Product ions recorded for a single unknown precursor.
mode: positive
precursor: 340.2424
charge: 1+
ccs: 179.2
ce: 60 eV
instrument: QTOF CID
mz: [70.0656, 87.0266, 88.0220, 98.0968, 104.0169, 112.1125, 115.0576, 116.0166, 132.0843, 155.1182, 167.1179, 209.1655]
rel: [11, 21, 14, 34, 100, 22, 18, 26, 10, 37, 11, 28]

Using [M+H]+, the arithmetic 340.2424 - 1.0073 gives 339.2351 Da for M.
Within 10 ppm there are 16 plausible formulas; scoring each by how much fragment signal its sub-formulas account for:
C15H34FN3O2S -1.3 ppm, 69%
C18H33N3OS +2.0 ppm, 100%
C18H30FN3O2 +8.6 ppm, 43%
C15H29N7O2 -9.3 ppm, 43%
In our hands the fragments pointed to C18H33N3OS: +2.0 ppm, RDBE 4.
Key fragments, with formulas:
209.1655 C12H21N2O+, loss of C6H13NS
155.1182 C8H15N2O+, loss of C10H19NS
116.0166 C4H6NOS+, loss of C14H28N2
112.1125 C7H14N+, loss of C11H20N2OS
104.0169 C3H6NOS+, loss of C15H28N2
98.0968 C6H12N+, loss of C12H22N2OS
87.0266 C4H7S+, loss of C14H27N3O
Assign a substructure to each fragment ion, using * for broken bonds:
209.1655 *C(=O)NC(C)C1CCCN(C2CCC2)C1
155.1182 *C(=O)NC(C)C1CCCN(*)C1
Identified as CC(NC(=O)N1CCSCCC1C)C1CCCN(C2CCC2)C1 (molecular formula C18H33N3OS).
